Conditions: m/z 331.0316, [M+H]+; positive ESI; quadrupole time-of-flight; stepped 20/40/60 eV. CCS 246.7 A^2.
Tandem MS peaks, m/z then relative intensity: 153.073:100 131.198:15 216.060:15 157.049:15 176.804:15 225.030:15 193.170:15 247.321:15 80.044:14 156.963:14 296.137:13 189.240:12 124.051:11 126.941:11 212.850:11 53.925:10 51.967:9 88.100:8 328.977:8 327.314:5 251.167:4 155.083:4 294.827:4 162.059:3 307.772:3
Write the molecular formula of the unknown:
C13H12ClFN2O3S
Which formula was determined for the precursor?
C13H13ClFN2O3S+
Structure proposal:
COc1cccc(F)c1C(C)NC(=O)c1snc(O)c1Cl
